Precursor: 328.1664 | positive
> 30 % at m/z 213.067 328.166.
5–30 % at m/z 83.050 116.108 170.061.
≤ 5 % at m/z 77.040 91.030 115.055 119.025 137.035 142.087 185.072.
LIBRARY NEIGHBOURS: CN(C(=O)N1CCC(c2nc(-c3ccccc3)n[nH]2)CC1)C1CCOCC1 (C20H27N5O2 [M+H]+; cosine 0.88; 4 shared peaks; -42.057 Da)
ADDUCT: [M+H]+
NEUTRAL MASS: 327.1583
CANDIDATE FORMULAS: C15H22FN3O4 (-1.0 ppm), C10H23ClFN7O2 (+1.7 ppm), C18H21N3O3 (+2.5 ppm); 36 CHNOPSFCl formulas within 10 ppm
FORMULA: C18H21N3O3
DIAGNOSTIC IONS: 77.040 = phenyl
GROUPS: urea, benzene ring, pyridine
SMILES: CN(CC1CCOC1)C(=O)Nc1cccc(Oc2ccccc2)n1
NAME: 3-methyl-3-[(oxolan-3-yl)methyl]-1-(6-phenoxypyridin-2-yl)urea
INSTRUMENT: Bruker timsTOF Pro 2
COLLISION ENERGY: stepped 20/40/60 eV
CCS: 178.1
